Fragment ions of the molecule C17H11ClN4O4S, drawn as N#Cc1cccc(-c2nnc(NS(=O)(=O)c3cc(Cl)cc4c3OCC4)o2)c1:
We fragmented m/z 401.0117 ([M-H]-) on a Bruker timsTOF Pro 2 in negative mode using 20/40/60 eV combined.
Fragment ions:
peak_mz      rel. int.
401.011      1.00
256.980      0.39
232.969      0.02
216.973      0.25
184.039      0.23
153.011      0.20
142.041      0.02
114.034      0.04
CCS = 190.1
